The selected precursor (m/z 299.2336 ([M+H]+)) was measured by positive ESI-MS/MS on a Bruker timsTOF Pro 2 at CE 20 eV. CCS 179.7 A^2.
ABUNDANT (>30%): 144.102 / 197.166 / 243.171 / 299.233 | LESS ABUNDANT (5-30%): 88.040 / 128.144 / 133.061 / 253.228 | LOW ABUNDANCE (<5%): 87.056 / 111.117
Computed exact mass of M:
298.2256
What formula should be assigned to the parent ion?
C16H31N2O3+
Annotate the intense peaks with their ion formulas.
253.228 C15H29N2O+, 243.171 C12H23N2O3+, 197.166 C11H21N2O+, 144.102 C7H14NO2+, 133.061 C4H9N2O3+
Write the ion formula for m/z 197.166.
C11H21N2O+
Which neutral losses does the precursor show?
CH2O2 (formic acid (or H2O + CO)) to 253.228
So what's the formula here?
C16H30N2O3
rdbe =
3
Substructure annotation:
carboxylic acid; amide; tertiary amine
Resolved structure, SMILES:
O=C(CN(CC(=O)O)C(C)CC)NC1CCCC(C)C1C
